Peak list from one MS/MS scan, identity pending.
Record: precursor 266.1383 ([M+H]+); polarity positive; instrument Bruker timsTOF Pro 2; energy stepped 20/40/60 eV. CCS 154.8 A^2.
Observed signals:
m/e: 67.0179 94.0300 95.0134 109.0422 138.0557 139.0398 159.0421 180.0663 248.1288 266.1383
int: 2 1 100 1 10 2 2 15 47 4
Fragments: 248.1288 C14H18NO3+, 180.0663 C9H10NO3+, 95.0134 C5H3O2+
Neutral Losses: H2O (water) to 248.1288
Formula: C14H19NO4
Groups: amide; alcohol; morpholine; furan
Smiles: c1occc1C(=O)N1CCOCC1C1CCCC1O
